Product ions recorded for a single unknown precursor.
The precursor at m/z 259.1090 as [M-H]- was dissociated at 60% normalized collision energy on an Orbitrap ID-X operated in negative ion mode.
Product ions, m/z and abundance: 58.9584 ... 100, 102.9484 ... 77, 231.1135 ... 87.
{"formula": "C14H16N2O3", "smiles": "O=C1COc2ccc(C(=O)N3CCCCC3)cc2N1", "name": "6-(piperidin-1-ylcarbonyl)-2H-1,4-benzoxazin-3(4H)-one"}
